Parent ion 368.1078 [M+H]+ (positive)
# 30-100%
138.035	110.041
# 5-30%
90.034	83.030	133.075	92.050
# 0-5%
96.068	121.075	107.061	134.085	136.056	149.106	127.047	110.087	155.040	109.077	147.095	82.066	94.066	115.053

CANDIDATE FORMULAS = C16H18FN3O4S (+0.9 ppm), C11H21N5O5S2 (+5.8 ppm), C14H18ClN7OS (+6.3 ppm), C16H19ClFN5S (-7.8 ppm); 113 CHNOPSFCl formulas within 10 ppm
FORMULA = C16H18FN3O4S
PRECURSOR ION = C16H19FN3O4S+
FRAGMENTS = 138.035 C7H5FNO+; 133.075 C8H9N2+; 110.041 C6H5FN+; 92.050 C6H6N+; 90.034 C6H4N+
SMILES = CCc1nc(S(=O)(=O)Nc2ccc(C(=O)O)cc2F)cn1CC1CC1
NAME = 4-[1-(cyclopropylmethyl)-2-ethyl-1H-imidazole-4-sulfonamido]-3-fluorobenzoic acid
INSTRUMENT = Bruker timsTOF Pro 2
COLLISION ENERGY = 60 eV
CCS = 184.1
